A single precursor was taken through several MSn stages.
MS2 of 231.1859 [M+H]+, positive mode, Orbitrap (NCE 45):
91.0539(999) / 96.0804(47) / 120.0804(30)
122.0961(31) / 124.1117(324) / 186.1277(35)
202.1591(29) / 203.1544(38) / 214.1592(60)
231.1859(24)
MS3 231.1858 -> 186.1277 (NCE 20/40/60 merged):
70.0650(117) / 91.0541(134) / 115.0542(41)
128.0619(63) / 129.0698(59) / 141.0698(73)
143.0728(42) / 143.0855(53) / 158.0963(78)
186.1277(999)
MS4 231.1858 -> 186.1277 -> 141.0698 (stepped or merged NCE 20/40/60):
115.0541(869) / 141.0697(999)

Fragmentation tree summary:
C15H23N2+ -(C2H7N)-> C13H16N+ -(C2H7N)-> C11H9+
{"formula": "C15H22N2", "smiles": "c1ccc(CN2CCCCC23CCNC3)cc1"}
